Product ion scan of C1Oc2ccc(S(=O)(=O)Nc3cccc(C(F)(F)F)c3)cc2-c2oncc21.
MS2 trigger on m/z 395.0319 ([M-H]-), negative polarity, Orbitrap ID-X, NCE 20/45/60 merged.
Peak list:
# strong
395.0312; 171.0317
# medium
342.0044; 314.0096; 172.0396; 160.0372; 159.0295; 145.0268; 65.9979
# weak
287.0789; 249.0399; 170.0240; 76.0187
